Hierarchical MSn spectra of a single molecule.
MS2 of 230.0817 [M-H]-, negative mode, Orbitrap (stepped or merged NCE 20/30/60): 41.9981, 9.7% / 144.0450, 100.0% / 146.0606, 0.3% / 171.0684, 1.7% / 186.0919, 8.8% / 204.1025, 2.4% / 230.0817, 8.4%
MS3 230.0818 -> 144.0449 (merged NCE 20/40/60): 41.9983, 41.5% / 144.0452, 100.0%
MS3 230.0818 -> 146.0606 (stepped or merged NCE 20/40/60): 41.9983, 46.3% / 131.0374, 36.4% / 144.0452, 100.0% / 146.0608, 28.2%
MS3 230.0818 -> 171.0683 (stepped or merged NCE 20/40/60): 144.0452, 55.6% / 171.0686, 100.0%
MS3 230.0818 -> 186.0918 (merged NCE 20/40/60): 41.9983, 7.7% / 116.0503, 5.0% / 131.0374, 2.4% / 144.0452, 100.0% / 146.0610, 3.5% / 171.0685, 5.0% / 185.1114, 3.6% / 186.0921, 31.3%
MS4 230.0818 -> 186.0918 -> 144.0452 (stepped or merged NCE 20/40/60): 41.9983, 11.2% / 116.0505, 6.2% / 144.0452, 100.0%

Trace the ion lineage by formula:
C13H12NO3- -(C4H6O2)-> C9H6NO-
C13H12NO3- -(C4H4O2)-> C9H8NO-
C13H12NO3- -(C2H3O2)-> C11H9NO-
C13H12NO3- -(CO2)-> C12H12NO- -(C3H6)-> C9H6NO-
Formula: C13H13NO3
Smiles: CC(C)n1cc(C(=O)O)c2ccccc2c1=O
